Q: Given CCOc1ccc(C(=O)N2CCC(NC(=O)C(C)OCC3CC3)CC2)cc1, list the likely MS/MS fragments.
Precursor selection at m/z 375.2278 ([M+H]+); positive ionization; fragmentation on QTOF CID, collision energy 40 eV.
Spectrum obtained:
# high [> 30 %]
121.029 [C7H5O2+] 149.060 [C9H9O2+]
# mid [5–30 %]
93.034 [C6H5O+]
